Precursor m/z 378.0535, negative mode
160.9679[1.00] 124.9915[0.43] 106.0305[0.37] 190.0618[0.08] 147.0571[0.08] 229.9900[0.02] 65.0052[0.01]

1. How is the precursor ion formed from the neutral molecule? [M-H]-
2. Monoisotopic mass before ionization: 379.0603
3. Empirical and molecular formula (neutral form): C16H15Cl2N5O2
4. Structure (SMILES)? o1nc(C)c2c(C(=O)NCCNc3ncc(Cl)cc3Cl)cc(C)nc12
5. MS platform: Bruker timsTOF Pro 2
6. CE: 40 eV
7. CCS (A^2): 186.9
